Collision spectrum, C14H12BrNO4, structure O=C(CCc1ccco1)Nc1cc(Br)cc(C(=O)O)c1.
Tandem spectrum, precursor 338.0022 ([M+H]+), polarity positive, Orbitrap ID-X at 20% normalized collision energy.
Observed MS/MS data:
mz 81.033 intens 100 [C5H5O+]
mz 95.049 intens 27 [C6H7O+]
mz 123.044 intens 7 [C7H7O2+]
mz 197.954 intens 45 [C7H5BrNO+]
mz 319.992 intens 11 [C14H11BrNO3+]
mz 338.002 intens 18 [C14H13BrNO4+]
